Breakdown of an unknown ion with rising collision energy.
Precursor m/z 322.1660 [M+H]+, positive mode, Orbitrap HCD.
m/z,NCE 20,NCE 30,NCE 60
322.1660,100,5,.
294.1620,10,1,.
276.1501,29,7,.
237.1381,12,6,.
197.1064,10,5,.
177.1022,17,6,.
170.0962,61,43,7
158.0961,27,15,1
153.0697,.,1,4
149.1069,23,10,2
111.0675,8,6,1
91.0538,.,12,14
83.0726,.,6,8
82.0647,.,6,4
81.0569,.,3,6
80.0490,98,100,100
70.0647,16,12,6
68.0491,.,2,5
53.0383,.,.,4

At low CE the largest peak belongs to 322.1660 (C18H20N5O+); by high CE, 80.0490 (C5H6N+) is largest.
1. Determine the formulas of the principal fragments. 177.1022 C10H13N2O+; 149.1069 C9H13N2+; 80.0490 C5H6N+; 70.0647 C4H8N+
2. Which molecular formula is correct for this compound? C18H19N5O
3. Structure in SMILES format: O=C(Cn1cccc1)N1CCC(n2cc(-c3ccccc3)nn2)C1
